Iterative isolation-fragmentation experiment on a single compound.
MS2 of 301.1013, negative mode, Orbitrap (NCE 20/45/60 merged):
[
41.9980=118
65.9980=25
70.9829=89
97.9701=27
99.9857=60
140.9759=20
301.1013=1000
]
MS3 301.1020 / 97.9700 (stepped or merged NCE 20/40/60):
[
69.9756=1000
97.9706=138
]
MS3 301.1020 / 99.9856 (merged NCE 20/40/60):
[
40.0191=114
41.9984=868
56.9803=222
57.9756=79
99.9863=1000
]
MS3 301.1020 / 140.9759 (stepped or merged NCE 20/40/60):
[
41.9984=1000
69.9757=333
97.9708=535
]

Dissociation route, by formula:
C16H17N2O2S-, minus C13H17NO gives C3NOS-
C16H17N2O2S-, minus C13H15NO gives C3H2NOS-
C16H17N2O2S-, minus C12H16 gives C4HN2O2S-
Adduct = [M-H]-
Formula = C16H18N2O2S
Smiles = Cc1cccc(C2CCCN2C(=O)c2csc(=O)[nH]2)c1C
